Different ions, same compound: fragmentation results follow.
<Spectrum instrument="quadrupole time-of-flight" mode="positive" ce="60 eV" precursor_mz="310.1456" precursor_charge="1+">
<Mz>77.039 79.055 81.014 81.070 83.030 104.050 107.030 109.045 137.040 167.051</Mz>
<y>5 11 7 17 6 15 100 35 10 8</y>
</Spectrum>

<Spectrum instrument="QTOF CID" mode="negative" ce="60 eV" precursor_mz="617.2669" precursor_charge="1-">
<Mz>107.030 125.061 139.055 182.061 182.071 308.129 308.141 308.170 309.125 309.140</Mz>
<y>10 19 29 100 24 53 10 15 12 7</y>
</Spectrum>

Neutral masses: 309.1383 from 310.1456 as [M+H]+, 309.1371 from 617.2669 as [2M-H]-.
FORMULA: C16H20FNO4
FRAGMENTS: from the [M+H]+ precursor, 109.045 C7H6F+; 107.030 C7H4F+; 104.050 C7H6N+; 81.070 C6H9+; 79.055 C6H7+
SMILES: COCc1cc(C(=O)NC2CCC(C(=O)O)CC2)ccc1F
